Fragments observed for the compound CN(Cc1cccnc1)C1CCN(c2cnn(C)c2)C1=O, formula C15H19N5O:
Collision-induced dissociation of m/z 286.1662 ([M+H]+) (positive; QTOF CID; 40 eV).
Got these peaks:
strong (>30%): 92.0497 94.0654 164.0822 201.1149
medium (5-30%): 80.0501 93.0572 108.0556 110.0717 122.0715 123.0794 136.0512 136.0874 165.0897 184.0879 193.1095 199.0989
weak (<5%): 118.0663 149.1074 227.1295
